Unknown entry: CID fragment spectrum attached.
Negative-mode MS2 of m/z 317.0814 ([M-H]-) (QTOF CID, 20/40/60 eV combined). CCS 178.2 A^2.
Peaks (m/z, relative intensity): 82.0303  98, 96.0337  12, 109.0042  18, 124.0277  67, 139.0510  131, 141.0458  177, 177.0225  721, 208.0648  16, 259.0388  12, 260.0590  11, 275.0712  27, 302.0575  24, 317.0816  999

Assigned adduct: [M-H]-. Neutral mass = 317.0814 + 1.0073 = 318.0887 Da.
Considering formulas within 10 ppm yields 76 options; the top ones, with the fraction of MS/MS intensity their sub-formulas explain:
C15H15ClN4O2 +1.0 ppm, 100%
C14H15N4O3P +1.6 ppm, 100%
C13H11FN6O3 +3.2 ppm, 100%
Product-ion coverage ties C15H15ClN4O2 with C14H15N4O3P; formula assigned as C15H15ClN4O2 (+1.0 ppm, RDBE 10).
Which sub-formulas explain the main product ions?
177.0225 C9H6ClN2-, loss of C6H8N2O2
141.0458 C9H5N2-, loss of C6H9ClN2O2
139.0510 C6H7N2O2-, loss of C9H7ClN2
82.0303 C4H4NO-, loss of C11H10ClN3O
Bond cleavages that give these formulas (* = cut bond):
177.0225 *C(C)c1nc2cc(Cl)ccc2[nH]1
141.0458 *c1ccc2[nH]c(C(*)C)nc2c1
139.0510 *N(C)C(=O)c1coc(C)n1
82.0303 *c1coc(C)n1
Result: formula C15H15ClN4O2, SMILES Cc1nc(C(=O)N(C)C(C)c2nc3cc(Cl)ccc3[nH]2)co1
